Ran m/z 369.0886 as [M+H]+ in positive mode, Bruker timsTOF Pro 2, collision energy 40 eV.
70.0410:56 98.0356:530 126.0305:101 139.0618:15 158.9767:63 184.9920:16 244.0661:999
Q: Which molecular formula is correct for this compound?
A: C16H18Cl2N4O2
Q: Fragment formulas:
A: 244.0661 C12H16Cl2N+, 158.9767 C7H5Cl2+, 126.0305 C4H4N3O2+, 98.0356 C3H4N3O+, 70.0410 C2H4N3+
Q: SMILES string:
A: O=C(Cn1cn[nH]c1=O)N1CCC(Cc2cc(Cl)ccc2Cl)CC1
